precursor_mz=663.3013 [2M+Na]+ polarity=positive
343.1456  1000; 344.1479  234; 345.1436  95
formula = C17H24N2O2S
instrument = Bruker timsTOF Pro 2
collision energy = stepped 20/40/60 eV
ccs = 262.3
